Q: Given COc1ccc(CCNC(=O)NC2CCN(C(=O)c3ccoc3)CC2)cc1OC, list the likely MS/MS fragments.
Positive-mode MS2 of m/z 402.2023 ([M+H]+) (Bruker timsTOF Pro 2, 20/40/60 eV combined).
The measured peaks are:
strong (>30%): 95.013 [C5H3O2+] 165.092 [C10H13O2+] 178.087 [C10H12NO2+] 195.114 [C10H15N2O2+]
medium (5-30%): 150.068 [C7H8N3O+] 182.118 [C10H16NO2+] 221.093 [C11H13N2O3+] 402.203 [C21H28N3O5+]
CCS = 183.4
